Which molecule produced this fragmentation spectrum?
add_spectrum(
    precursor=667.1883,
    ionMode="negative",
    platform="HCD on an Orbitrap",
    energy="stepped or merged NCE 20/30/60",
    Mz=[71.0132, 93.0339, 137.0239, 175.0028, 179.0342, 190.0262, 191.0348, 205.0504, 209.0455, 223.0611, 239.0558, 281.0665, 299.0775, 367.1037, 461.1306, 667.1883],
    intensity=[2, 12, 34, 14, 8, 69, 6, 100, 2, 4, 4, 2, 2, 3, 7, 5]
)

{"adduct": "[M-H]-", "neutral_mass": "668.1952", "formula": "C30H36O17", "class": "Cinnamic acids and derivatives", "name": "Tenuifoliside B", "smiles": "COc1cc(C=CC(=O)OC2C(O)C(CO)OC2(CO)OC2OC(COC(=O)c3ccc(O)cc3)C(O)C(O)C2O)cc(OC)c1O"}
